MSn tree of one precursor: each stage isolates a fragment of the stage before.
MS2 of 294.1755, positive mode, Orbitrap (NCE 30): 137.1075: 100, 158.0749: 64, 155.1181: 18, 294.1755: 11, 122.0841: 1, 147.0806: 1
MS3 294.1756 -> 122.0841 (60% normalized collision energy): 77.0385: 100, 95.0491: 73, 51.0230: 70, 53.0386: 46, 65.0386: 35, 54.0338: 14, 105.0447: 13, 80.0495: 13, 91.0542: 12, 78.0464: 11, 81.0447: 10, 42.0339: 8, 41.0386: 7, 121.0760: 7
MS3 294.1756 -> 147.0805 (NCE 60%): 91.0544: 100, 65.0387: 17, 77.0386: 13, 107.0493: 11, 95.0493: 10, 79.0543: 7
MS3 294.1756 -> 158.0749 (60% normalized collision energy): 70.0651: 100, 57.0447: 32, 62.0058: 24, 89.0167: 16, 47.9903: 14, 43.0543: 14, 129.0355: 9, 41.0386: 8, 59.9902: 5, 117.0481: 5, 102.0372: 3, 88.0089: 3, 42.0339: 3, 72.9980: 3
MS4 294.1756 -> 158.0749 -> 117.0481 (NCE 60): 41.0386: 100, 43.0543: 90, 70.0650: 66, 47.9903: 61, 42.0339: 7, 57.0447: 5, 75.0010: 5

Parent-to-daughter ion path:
C14H24N5S+ -(C7H14N3S)-> C7H10N2+
C14H24N5S+ -(C8H12N2)-> C6H12N3S+ -(C2H3N)-> C4H9N2S+
1. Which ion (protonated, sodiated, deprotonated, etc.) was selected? [M+H]+
2. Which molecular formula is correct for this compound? C14H23N5S
3. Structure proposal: n1c(CCC)nsc1N(C)Cc1cc(C(C)(C)C)n[nH]1
